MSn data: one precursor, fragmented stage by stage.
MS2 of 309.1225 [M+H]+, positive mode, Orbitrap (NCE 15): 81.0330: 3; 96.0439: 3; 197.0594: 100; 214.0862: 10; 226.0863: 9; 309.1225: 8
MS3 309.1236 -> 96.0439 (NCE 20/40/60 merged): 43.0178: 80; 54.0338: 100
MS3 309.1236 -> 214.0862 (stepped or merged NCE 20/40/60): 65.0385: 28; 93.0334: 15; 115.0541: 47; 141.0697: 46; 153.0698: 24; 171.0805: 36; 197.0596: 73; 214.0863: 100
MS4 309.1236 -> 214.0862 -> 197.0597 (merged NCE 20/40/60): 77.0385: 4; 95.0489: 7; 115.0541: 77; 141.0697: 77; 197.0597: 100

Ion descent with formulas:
C18H17N2O3+ -(C13H11NO2)-> C5H6NO+
C18H17N2O3+ -(C5H5NO)-> C13H12NO2+ -(H3N)-> C13H9O2+
{"formula": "C18H16N2O3", "smiles": "c1ccccc1Oc1ccc(C(=O)NCc2cnoc2C)cc1"}
